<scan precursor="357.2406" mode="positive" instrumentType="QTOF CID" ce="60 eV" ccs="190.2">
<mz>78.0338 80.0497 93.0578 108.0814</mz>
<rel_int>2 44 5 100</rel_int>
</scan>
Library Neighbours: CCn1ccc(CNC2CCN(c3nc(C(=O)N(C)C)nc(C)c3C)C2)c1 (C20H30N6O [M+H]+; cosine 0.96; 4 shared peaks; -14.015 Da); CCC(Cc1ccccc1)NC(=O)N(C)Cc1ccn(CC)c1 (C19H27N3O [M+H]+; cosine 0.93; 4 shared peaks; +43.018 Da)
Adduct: [M+H]+
Candidate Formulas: C19H28N6O (+2.4 ppm), C19H36N2S2 (+3.7 ppm), C15H34ClFN4O2 (-5.9 ppm), C21H37ClS (+8.1 ppm); 26 CHNOPSFCl formulas within 10 ppm
Formula: C19H28N6O
Precursor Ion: C19H29N6O+
Fragments: 108.0814 C7H10N+, 93.0578 C6H7N+, 80.0497 C5H6N+
Groups: amide; secondary amine; pyrrolidine; pyrimidine
Smiles: O=C(NC)c1nc(C)c(C)c(N2CCC(NCc3ccn(CC)c3)C2)n1
